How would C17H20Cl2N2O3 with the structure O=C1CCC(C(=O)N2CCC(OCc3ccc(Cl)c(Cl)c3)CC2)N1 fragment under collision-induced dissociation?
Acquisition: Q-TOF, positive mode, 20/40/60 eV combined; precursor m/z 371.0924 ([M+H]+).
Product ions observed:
    (371.0931 0.20)
    (260.0616 0.05)
    (242.0141 0.18)
    (158.9768 1.00)
    (122.9999 0.07)
    (84.0818 0.05)
    (84.0452 0.14)
